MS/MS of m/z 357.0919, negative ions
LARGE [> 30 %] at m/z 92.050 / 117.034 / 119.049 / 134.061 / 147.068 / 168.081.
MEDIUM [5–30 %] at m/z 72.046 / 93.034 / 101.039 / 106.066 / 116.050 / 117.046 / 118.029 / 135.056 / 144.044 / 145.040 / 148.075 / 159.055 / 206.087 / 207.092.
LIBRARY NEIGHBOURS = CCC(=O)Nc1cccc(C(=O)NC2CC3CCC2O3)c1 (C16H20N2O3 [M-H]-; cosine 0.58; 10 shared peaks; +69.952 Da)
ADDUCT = [M-H]-
FORMULA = C18H18N2O4S
PRECURSOR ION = C18H17N2O4S-
FRAGMENTS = 144.044 C9H6NO-, 134.061 C8H8NO-, 119.049 C8H7O-, 117.034 C8H5O-, 92.050 C6H6N-
SMILES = c1ccc2c(c1)C(NC(=O)c1cccc(NC(=O)CC)c1)CS2(=O)=O
INSTRUMENT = Bruker timsTOF Pro 2
COLLISION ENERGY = 60 eV
CCS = 194.6
